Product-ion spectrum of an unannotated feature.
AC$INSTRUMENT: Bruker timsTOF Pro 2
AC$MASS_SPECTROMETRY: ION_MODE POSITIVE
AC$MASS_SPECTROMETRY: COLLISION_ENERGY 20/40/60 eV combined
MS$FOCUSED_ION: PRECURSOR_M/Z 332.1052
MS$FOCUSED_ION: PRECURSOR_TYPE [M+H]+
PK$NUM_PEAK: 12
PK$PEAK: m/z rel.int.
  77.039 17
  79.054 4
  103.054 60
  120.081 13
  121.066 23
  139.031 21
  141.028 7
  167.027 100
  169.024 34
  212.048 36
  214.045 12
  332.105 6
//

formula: C18H18ClNO3
smiles: c1(C(CO)NC(=O)Cc2cc(Cl)cc3c2OCC3)ccccc1
